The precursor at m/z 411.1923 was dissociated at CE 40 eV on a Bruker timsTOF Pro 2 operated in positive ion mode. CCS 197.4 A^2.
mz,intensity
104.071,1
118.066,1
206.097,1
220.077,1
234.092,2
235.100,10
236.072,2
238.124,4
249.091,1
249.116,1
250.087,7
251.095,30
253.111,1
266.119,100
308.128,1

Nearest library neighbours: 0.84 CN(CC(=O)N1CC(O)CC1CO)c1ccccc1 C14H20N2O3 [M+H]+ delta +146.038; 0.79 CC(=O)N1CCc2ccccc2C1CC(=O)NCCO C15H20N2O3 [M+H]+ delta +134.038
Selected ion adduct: [M+H]+
Neutral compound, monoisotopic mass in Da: 410.1842
Which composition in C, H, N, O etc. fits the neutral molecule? C23H26N2O5
Sum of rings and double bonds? 12
Contained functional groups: amide, alcohol, methoxy, benzene ring, indole
Deduced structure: COc1ccc(-c2[nH]c3ccccc3c2CCC(=O)NC2COCC2O)c(OC)c1
Record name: rac-3-[2-(2,4-dimethoxyphenyl)-1H-indol-3-yl]-N-[(3R,4R)-4-hydroxyoxolan-3-yl]propanamide
